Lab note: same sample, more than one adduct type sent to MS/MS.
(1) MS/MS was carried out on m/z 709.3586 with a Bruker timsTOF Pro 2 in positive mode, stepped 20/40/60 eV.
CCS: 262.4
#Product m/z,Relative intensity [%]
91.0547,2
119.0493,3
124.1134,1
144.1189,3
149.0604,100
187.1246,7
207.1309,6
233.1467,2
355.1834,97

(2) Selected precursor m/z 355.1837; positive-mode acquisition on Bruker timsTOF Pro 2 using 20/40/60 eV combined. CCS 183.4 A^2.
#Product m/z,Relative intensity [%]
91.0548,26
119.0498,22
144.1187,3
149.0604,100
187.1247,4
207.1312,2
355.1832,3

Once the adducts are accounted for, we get 354.1757 from 709.3586 as [2M+H]+; 354.1764 from 355.1837 as [M+H]+.
Formula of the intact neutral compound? C18H24F2N2O3. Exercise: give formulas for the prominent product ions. from the [M+H]+ precursor, 187.1247 C9H16FN2O+, 91.0548 C7H7+. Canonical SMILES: CC(NC(=O)NC(C)C1CCC(F)(F)CC1)c1ccc2c(c1)OCO2. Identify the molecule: 3-[1-(1,3-dioxaindan-5-yl)ethyl]-1-[1-(4,4-difluorocyclohexyl)ethyl]urea.
